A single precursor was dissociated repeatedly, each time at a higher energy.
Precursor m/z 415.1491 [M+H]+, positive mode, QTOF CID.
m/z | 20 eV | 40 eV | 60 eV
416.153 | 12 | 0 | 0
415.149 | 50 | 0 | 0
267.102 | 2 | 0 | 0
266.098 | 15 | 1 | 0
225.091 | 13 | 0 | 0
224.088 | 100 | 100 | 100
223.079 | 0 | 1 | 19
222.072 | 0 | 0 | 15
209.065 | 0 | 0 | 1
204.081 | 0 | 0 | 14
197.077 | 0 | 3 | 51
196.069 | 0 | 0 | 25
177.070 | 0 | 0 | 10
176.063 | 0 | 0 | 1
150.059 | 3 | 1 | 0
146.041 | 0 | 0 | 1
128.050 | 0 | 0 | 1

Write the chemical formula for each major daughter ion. 266.098 C17H13FNO+; 224.088 C15H11FN+; 222.072 C15H9FN+; 177.070 C14H9+
Suggest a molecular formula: C22H23FN2O3S
Proposed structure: O=C(CCc1c(-c2ccc(F)cc2)[nH]c2ccccc12)NC1CCS(=O)(=O)CC1
